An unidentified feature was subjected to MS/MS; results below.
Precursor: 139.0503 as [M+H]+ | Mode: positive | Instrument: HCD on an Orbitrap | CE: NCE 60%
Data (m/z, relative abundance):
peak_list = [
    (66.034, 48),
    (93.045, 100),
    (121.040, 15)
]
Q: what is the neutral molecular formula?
C6H6N2O2
Which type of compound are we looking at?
Organoheterocyclic compounds > Azoles > Imidazoles
Any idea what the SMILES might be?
O=C(O)C=Cc1cnc[nH]1
What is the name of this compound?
urocanic acid
List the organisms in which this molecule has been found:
Homo sapiens
